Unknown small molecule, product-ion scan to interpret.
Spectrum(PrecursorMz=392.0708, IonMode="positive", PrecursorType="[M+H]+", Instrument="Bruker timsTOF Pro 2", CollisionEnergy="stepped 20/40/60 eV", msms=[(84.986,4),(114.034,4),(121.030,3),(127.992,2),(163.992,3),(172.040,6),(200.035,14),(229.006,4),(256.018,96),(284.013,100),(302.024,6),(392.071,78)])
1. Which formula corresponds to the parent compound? C20H13N3O4S
2. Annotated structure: COc1ccc(C2c3c(oc4ccccc4c3=O)C(=O)N2c2nncs2)cc1
